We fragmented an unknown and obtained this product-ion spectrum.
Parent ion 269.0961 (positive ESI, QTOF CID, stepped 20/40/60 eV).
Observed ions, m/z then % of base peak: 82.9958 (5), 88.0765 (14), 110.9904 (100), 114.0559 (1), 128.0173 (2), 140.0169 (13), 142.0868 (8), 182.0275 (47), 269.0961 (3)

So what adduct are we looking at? [M+H]+
What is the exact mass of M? 268.0882
Which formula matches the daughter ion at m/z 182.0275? C8H8NO2S+
Give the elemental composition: C12H16N2O3S
Total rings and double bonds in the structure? 6
Annotation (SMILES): O=C(NCCC(=O)N1CCOCC1)c1cccs1
